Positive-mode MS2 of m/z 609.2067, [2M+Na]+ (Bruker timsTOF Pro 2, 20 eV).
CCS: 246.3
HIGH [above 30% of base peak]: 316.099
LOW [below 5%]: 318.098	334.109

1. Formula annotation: C15H19NO3S
